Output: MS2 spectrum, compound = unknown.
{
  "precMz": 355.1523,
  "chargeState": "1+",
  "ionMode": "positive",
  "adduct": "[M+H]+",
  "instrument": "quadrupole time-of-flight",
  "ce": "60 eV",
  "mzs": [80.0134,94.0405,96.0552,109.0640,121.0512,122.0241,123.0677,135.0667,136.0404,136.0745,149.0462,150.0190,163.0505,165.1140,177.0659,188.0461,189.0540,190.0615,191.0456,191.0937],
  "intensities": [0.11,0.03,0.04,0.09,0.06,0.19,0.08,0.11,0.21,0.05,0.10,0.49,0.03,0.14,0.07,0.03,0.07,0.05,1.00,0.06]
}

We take [M+H]+, so the intact neutral weighs 355.1523 - 1.0073 = 354.1450 Da.
A 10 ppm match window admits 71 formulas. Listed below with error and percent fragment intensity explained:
C14H19FN6O4 -0.4 ppm, 100%
C15H23N4O4P -1.9 ppm, 100%
C17H18N6O3 +2.8 ppm, 100%
Result: C17H18N6O3 (+2.8 ppm, RDBE 12). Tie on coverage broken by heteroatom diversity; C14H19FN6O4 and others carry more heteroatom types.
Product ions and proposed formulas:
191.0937 C9H11N4O+, loss of C8H8N2O2
191.0456 C9H7N2O3+, loss of C8H12N4
190.0615 C9H8N3O2+, loss of C8H11N3O
165.1140 C8H13N4+, loss of C9H6N2O3
149.0462 C6H5N4O+, loss of C11H14N2O2
135.0667 C6H7N4+, loss of C11H12N2O3
123.0677 C5H7N4+, loss of C12H12N2O3
121.0512 C5H5N4+, loss of C12H14N2O3
96.0552 C4H6N3+, loss of C13H13N3O3
Cleaved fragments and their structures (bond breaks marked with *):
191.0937 *C(=O)Nc1cncnc1N1CCCC1
191.0456 *C(=O)c1c(C)oc2ncn(C)c(=O)c12
165.1140 *Nc1cncnc1N1CCCC1
96.0552 *Nc1cncnc1*
The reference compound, Cc1oc2ncn(C)c(=O)c2c1C(=O)Nc1cncnc1N1CCCC1, has the formula C17H18N6O3.
